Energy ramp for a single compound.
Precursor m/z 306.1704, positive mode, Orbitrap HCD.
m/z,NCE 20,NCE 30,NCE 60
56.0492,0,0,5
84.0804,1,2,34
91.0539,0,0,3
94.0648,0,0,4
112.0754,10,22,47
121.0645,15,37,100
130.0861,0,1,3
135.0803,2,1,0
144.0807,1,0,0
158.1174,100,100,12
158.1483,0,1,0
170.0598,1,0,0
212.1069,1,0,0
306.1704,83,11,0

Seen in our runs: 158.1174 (C8H16NO2+) tops the low-energy scan, 121.0645 (C8H9O+) tops the high-energy scan.
Q: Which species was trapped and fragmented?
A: [M+H]+
Q: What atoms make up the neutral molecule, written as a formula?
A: C17H23NO4
Q: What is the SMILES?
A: CCOC(=O)C1CCN(C(=O)Cc2ccc(OC)cc2)CC1
